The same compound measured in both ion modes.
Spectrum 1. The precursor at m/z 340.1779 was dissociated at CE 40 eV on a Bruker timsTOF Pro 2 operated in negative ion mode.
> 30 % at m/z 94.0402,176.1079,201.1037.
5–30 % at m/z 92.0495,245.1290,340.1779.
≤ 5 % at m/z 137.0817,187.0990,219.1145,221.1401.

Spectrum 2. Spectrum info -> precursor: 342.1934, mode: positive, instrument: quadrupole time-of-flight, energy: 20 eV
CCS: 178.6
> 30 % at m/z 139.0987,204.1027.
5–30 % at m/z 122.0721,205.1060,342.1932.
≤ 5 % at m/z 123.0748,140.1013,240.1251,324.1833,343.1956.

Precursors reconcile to 341.1852 from 340.1779 as [M-H]-; 341.1861 from 342.1934 as [M+H]+.
- Molecular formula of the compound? C18H23N5O2
- Peak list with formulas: from the [M-H]- precursor, 245.1290 C14H17N2O2-, 201.1037 C12H13N2O-, 176.1079 C11H14NO-, 94.0402 C4H4N3-, 92.0495 C6H6N-
- Connectivity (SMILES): CC(C)(C)C(=O)Nc1ccccc1C(=O)NCCNc1ncccn1
